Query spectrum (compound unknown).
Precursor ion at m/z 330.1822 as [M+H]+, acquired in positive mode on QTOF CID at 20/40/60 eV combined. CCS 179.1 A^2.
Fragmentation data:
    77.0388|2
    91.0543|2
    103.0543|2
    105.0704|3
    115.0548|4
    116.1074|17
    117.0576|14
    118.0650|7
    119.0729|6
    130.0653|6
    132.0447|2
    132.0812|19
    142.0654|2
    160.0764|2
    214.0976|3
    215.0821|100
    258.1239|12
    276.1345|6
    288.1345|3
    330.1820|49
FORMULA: C18H23N3O3
SMILES: CCc1ccccc1-n1cc(O)c(C(=O)N2CCOCCC2C)n1
